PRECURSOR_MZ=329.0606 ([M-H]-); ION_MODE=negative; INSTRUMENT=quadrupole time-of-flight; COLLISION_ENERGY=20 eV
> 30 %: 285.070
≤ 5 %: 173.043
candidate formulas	C16H14N2O4S (+1.4 ppm), C13H15FN2O5S (-2.1 ppm), C15H16ClFO5 (+2.6 ppm), C11H9F3N6O3 (-2.9 ppm), C7H13F3N8S2 (+6.7 ppm); 91 CHNOPSFCl formulas within 10 ppm
formula	C16H14N2O4S
neutral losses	CO2 (carbon dioxide) to 285.070
rdbe	11
smiles	O=C(O)c1ccc(C(=O)N2CCNC(=O)C2c2ccccc2)s1
name	5-(3-oxo-2-phenylpiperazine-1-carbonyl)thiophene-2-carboxylic acid
